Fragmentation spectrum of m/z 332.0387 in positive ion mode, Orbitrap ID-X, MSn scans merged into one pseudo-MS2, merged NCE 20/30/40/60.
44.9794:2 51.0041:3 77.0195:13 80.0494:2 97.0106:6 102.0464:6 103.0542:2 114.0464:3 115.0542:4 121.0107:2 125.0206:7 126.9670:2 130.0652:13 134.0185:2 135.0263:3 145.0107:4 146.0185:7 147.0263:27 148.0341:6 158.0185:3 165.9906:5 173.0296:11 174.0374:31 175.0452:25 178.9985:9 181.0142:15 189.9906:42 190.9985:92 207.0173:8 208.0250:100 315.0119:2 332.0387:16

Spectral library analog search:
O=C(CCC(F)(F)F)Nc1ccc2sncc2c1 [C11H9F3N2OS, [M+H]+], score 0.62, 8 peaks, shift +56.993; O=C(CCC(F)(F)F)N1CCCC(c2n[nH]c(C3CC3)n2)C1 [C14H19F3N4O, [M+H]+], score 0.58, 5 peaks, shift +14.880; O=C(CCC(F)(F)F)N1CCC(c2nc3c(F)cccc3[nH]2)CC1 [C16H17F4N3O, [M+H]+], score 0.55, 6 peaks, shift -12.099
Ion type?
[M+H-H2O]+
What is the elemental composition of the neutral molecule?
C14H14F3NO2S2
Rings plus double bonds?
7
What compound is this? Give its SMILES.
O=C(CCC(F)(F)F)NCC(O)c1ccc(-c2ccsc2)s1
